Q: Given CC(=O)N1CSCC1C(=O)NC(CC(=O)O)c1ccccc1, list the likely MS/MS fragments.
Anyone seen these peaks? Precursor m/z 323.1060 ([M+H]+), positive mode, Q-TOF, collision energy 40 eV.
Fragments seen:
79.055=66,
88.022=999,
103.055=22,
107.050=165,
130.033=130,
131.050=42,
158.027=28
Ion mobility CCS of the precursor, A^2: 172.6
